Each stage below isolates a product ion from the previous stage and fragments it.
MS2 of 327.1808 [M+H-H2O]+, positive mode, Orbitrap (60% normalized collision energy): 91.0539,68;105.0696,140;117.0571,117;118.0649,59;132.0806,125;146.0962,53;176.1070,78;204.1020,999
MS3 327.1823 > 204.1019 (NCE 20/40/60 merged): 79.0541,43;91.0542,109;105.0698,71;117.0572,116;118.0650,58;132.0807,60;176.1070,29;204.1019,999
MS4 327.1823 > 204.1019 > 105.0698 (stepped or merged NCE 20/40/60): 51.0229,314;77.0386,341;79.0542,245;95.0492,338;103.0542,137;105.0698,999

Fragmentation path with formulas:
C18H23N4O2+ -(C6H9N3)-> C12H14NO2+
Question: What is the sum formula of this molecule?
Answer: C18H24N4O3
Question: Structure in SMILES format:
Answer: N1(c2ccc(C(=O)NCC(O)c3ccnn3C)cc2C)CCOCC1
